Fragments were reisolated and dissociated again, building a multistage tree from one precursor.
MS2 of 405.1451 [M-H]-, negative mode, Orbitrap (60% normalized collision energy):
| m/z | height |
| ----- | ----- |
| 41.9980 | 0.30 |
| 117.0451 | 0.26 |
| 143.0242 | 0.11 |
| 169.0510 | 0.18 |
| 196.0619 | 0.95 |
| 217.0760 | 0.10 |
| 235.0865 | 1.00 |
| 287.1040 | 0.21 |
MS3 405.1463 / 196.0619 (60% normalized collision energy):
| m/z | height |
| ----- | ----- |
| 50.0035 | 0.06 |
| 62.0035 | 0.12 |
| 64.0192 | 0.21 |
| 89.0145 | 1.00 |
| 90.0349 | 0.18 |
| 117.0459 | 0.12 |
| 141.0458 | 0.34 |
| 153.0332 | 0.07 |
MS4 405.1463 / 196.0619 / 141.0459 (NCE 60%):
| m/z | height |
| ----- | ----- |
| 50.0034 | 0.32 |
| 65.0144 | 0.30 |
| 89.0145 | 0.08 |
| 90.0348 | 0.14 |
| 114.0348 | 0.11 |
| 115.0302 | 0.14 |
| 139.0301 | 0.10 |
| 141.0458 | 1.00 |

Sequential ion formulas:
C24H17N6O-, minus C14H11NO gives C10H6N5-, minus CHN3 gives C9H5N2-
1. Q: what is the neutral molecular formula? C24H18N6O
2. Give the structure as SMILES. Cc1ccccc1C(=O)Nc1ccc(-c2ccc3nnc(-c4ccccn4)n3n2)cc1
